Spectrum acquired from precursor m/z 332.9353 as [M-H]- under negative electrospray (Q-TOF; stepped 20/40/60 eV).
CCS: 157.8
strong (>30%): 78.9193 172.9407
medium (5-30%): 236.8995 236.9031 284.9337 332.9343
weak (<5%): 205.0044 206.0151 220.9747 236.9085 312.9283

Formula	C10H8BrFN2O3S
Smiles	Cc1cc(NS(=O)(=O)c2c(F)cccc2Br)no1
